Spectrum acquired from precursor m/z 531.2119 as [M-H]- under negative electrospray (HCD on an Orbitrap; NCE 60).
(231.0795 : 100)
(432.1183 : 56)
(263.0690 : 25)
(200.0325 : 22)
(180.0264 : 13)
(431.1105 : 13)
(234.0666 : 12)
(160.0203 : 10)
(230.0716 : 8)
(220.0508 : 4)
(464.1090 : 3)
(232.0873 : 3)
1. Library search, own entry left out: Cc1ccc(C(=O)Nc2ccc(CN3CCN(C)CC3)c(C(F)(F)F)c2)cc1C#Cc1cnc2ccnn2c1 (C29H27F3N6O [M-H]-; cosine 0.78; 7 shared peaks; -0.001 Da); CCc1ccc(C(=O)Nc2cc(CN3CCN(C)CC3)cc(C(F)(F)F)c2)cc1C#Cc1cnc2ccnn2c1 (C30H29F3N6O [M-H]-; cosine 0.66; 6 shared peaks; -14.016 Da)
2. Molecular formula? C29H27F3N6O
3. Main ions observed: 263.0690 C15H10F3O-, 200.0325 C9H5F3NO-, 180.0264 C9H4F2NO-
4. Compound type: Benzene and substituted derivatives / Anilides
5. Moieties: amide, tertiary amine, benzene ring, piperazine, imidazole, trifluoromethyl, alkyne
6. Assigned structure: Cc1ccc(C(=O)Nc2ccc(CN3CCN(C)CC3)c(C(F)(F)F)c2)cc1C#Cc1cnc2cccnn12
7. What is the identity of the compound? Ponatinib
